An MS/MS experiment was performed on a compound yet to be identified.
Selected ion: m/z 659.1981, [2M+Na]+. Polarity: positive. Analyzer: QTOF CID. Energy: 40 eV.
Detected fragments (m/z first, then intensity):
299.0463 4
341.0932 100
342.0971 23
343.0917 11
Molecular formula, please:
C16H18N2O3S
Structural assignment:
Cc1nc(CC(=O)Nc2ccc(C(=O)OC(C)C)cc2)cs1
